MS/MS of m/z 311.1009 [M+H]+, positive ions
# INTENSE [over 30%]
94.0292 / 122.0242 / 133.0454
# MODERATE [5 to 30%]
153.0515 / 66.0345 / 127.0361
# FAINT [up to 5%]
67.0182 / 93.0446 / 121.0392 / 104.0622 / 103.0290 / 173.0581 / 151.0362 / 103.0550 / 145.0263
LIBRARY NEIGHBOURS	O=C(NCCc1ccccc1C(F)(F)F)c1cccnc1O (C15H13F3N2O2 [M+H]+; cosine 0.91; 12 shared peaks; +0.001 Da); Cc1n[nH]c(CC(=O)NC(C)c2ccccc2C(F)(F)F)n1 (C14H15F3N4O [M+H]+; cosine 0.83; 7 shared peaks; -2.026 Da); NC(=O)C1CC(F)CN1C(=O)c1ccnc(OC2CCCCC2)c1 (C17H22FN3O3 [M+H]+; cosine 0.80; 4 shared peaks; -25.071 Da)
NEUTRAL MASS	310.0929
FORMULA	C15H13F3N2O2
RDBE	9
SMILES	c1(O)ncccc1C(=O)NCCc1ccc(C(F)(F)F)cc1
INSTRUMENT	Bruker timsTOF Pro 2
COLLISION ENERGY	60 eV
CCS	167.3
